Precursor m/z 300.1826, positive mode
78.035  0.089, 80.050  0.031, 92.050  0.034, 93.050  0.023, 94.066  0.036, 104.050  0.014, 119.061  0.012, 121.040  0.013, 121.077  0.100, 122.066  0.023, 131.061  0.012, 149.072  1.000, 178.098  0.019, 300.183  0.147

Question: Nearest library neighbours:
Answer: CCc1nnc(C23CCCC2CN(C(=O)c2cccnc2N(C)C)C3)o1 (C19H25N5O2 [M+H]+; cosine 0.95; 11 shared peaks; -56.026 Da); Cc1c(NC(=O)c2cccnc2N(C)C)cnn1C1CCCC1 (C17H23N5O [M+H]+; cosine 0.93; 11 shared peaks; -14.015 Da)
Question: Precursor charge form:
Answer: [M+H]+
Question: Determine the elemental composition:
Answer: C16H21N5O
Question: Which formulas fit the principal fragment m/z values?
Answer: 149.072 C8H9N2O+; 121.077 C7H9N2+; 94.066 C6H8N+; 92.050 C6H6N+; 80.050 C5H6N+; 78.035 C5H4N+
Question: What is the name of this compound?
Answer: N,N-dimethyl-3-[3-(1H-pyrazol-1-yl)piperidine-1-carbonyl]pyridin-2-amine
Question: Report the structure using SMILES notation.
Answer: CN(C)c1ncccc1C(=O)N1CCCC(n2cccn2)C1
Question: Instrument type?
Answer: Bruker timsTOF Pro 2
Question: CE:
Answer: 20/40/60 eV combined
Question: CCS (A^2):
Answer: 161.9
